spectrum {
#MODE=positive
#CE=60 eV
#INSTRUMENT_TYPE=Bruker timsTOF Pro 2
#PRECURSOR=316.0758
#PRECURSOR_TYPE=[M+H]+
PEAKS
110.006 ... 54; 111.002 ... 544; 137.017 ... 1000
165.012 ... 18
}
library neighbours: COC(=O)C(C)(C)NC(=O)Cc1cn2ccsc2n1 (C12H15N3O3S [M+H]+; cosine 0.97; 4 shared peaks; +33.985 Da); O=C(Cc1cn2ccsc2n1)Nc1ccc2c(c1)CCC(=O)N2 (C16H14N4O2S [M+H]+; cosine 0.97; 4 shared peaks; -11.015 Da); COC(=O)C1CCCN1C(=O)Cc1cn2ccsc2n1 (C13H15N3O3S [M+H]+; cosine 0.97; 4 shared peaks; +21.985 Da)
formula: C15H13N3O3S
precursor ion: C15H14N3O3S+
fragments: 137.017 C6H5N2S+
groups: amide; benzene ring; imidazole; thiazole
name: N-(2,3-dihydro-1,4-benzodioxin-6-yl)-2-{imidazo[2,1-b][1,3]thiazol-6-yl}acetamide
smiles: O=C(Cc1cn2ccsc2n1)Nc1ccc2c(c1)OCCO2
